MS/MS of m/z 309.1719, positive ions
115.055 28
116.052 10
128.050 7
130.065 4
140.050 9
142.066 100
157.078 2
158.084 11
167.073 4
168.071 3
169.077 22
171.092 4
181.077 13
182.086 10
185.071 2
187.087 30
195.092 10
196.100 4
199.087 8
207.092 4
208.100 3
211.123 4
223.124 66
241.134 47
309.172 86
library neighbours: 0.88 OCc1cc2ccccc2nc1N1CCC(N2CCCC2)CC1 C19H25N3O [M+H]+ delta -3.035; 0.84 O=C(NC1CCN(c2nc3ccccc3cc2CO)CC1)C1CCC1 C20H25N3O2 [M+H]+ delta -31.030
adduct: [M+H]+
candidate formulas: C16H25N2O2P (-2.4 ppm), C18H20N4O (+3.0 ppm), C17H24O5 (+7.3 ppm); 23 CHNOPSFCl formulas within 10 ppm
formula: C18H20N4O
fragments: 241.134 C15H17N2O+; 223.124 C15H15N2+; 195.092 C13H11N2+; 187.087 C11H11N2O+; 181.077 C12H9N2+; 169.077 C11H9N2+; 158.084 C10H10N2+; 142.066 C10H8N+
groups: alcohol, benzene ring, pyridine, piperidine, pyrazole
smiles: OCc1cc2ccccc2nc1N1CCC(n2cccn2)CC1
name: {2-[4-(1H-pyrazol-1-yl)piperidin-1-yl]quinolin-3-yl}methanol
instrument: Bruker timsTOF Pro 2
collision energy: stepped 20/40/60 eV
ccs: 169.5
